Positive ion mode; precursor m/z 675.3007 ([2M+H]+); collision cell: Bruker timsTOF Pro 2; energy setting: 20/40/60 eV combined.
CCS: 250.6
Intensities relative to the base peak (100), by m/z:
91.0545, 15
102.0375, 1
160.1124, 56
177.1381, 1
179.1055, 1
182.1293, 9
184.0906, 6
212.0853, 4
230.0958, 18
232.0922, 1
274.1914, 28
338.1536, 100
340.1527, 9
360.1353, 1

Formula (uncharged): C16H23N3O3S. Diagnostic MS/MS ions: 91.0545 = benzyl/tropylium. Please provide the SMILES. O=C(C1CCCN1S(=O)(=O)Cc1ccccc1)N1CCNCC1.
